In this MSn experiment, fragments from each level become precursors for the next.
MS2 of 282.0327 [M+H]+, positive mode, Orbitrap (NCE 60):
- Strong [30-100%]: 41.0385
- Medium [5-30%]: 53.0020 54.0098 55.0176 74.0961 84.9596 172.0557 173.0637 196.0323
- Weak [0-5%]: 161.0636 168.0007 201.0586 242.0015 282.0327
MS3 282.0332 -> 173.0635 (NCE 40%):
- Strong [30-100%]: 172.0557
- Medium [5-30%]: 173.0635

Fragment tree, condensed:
C13H10ClFNO3+ -(C2H2ClO3)-> C11H8FN+
formula: C13H9ClFNO3
smiles: c1(C(=O)O)cn(C2CC2)c2cc(Cl)c(F)cc2c1=O
